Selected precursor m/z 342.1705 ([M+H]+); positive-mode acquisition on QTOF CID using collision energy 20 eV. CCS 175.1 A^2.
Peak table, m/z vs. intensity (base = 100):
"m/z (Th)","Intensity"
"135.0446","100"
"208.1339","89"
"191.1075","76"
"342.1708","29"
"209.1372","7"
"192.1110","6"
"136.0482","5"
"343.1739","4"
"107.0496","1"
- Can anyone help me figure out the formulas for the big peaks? 208.1339 C12H18NO2+; 191.1075 C12H15O2+; 135.0446 C8H7O2+
- What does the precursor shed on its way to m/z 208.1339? C8H6O2
- Elemental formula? C20H23NO4
- Unsaturation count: 10
- Functional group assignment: amide; phenol; methoxy; benzene ring
- Suggested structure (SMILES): COc1cc(CC2CN(C(=O)c3cc(C)ccc3O)C2)cc(OC)c1
